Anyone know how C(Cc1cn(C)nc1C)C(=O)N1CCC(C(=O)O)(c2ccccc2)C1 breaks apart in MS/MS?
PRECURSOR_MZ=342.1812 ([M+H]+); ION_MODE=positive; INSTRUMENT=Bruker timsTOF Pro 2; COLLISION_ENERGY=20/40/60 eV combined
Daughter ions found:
109.0769|0.55 [C6H9N2+], 117.0707|0.03 [C9H9+], 129.0709|0.03 [C10H9+], 146.0973|0.39 [C10H12N+], 151.0875|0.06 [C8H11N2O+], 192.1028|0.24 [C11H14NO2+], 296.1764|0.03 [C18H22N3O+], 342.1819|1.00 [C19H24N3O3+]
